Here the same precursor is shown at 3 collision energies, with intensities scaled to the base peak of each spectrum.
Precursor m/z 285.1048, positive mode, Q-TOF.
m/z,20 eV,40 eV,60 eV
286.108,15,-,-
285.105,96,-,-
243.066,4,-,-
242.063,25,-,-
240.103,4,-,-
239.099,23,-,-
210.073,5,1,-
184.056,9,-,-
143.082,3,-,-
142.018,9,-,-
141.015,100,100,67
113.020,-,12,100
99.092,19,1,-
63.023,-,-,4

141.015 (C7H3F2O+) rules the low-energy spectrum, and 113.020 (C6H3F2+) rules the high-energy one.
- Ionization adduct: [M+H]+
- Molecular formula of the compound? C13H14F2N2O3
- Which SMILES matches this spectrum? O=C(O)CN1CCN(C(=O)c2ccc(F)cc2F)CC1
